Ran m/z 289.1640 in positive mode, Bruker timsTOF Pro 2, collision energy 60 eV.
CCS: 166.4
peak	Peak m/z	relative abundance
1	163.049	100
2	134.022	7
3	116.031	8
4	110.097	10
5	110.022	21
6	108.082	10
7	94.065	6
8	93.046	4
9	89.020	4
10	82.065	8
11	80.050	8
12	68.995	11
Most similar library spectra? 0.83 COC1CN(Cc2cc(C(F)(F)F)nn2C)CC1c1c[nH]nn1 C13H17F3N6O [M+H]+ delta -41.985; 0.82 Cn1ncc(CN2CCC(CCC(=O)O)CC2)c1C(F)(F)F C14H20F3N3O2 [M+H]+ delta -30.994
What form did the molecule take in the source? [M+H]+
Possible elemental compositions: C8H17FN10O (-1.2 ppm), C13H19F3N4 (+1.9 ppm), C15H20N4O2 (-6.6 ppm), C10H23F3N4S (-9.8 ppm); 17 CHNOPSFCl formulas within 10 ppm
Neutral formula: C13H19F3N4
Write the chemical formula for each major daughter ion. 163.049 C6H6F3N2+; 110.097 C7H12N+; 108.082 C7H10N+; 82.065 C5H8N+; 68.995 CF3+
Structure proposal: Cn1nc(C(F)(F)F)cc1CN1CCC2(CCCN2)C1
What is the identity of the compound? 7-{[1-methyl-3-(trifluoromethyl)-1H-pyrazol-5-yl]methyl}-1,7-diazaspiro[4.4]nonane
